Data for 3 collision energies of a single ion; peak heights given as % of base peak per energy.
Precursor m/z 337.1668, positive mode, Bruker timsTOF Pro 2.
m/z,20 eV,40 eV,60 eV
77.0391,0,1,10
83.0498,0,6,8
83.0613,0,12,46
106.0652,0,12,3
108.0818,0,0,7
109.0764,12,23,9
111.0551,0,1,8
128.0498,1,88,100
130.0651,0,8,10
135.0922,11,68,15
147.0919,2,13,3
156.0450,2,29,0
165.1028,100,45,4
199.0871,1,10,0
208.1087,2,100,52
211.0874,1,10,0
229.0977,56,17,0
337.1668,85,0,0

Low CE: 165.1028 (C9H13N2O+) most intense. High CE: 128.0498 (C9H6N+) most intense.
- What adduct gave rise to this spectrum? [M+H]+
- What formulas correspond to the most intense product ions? 229.0977 C13H13N2O2+, 211.0874 C13H11N2O+, 208.1087 C10H14N3O2+, 165.1028 C9H13N2O+, 156.0450 C10H6NO+, 147.0919 C9H11N2+, 135.0922 C8H11N2+, 128.0498 C9H6N+
- Formula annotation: C19H20N4O2
- Structural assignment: Cn1cncc1C1CC(NC(=O)c2nccc3ccccc23)CCO1
